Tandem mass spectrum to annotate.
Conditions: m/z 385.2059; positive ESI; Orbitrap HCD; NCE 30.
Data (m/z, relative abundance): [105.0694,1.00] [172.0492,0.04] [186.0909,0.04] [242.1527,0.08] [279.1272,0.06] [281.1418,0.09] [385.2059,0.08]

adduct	[M+H]+
formula	C21H28N4OS
smiles	Cc1ccc(CN(Cc2cc(=O)n3nc(C(C)C)sc3n2)CC(C)C)cc1
